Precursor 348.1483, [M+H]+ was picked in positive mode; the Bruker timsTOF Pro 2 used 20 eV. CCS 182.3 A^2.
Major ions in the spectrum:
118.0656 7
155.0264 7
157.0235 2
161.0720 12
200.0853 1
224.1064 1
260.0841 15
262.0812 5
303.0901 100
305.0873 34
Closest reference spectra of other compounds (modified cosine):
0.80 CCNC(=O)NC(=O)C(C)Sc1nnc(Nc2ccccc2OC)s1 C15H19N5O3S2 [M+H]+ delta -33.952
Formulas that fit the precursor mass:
C13H25ClF3N3S (+0.1 ppm), C18H22ClN3O2 (+2.8 ppm), C17H22N3O3P (+3.3 ppm), C12H22F4N3O2P (+7.0 ppm); 65 CHNOPSFCl formulas within 10 ppm
Provide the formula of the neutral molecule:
C18H22ClN3O2
Rings/DBs:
9
Structure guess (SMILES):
COc1ccc(CNc2cc(C(N)=O)ccc2CN(C)C)cc1Cl
